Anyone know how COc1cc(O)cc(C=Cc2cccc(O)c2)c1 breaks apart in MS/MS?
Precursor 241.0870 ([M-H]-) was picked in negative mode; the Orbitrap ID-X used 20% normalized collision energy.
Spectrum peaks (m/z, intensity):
{(226.063 11.4) <C14H10O3->; (241.086 100.0) <C15H13O3->}
